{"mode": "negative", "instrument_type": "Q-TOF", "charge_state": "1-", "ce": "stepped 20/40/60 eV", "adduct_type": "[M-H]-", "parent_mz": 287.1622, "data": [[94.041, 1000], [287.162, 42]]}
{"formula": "C14H20N6O", "fragments": "94.041 C4H4N3-", "smiles": "CCc1nn(C)c(CC)c1CNC(=O)Nc1cccnn1"}
